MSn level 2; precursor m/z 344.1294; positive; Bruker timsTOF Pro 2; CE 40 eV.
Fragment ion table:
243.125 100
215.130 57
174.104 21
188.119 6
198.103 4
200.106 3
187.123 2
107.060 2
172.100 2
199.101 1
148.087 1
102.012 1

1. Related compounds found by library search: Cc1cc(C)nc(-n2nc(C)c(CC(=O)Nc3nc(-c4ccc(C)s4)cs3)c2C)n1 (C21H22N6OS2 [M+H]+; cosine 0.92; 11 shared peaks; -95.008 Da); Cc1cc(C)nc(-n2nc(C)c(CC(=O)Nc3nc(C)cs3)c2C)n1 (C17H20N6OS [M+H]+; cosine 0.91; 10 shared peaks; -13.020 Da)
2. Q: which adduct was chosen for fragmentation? [M+H]+
3. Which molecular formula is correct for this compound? C15H17N7OS
4. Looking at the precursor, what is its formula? C15H18N7OS+
5. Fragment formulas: 243.125 C13H15N4O+; 215.130 C12H15N4+; 198.103 C12H12N3+
6. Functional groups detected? amide, pyrazole, pyrimidine
7. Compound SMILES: n1c(C)cc(C)nc1-n1nc(C)c(CC(=O)Nc2nncs2)c1C
